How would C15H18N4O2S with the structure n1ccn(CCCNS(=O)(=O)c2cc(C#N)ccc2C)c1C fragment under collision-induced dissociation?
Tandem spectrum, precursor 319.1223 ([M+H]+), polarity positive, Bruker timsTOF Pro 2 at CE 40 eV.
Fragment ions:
mass/charge           Relative intensity    label
=================================================================
82.053                131                   C4H6N2+
83.060                419                   C4H7N2+
96.068                161                   C5H8N2+
109.076               86                    C6H9N2+
110.084               157                   C6H10N2+
116.050               999                   C8H6N+
144.056               95
180.012               320                   C8H6NO2S+
CCS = 172.0
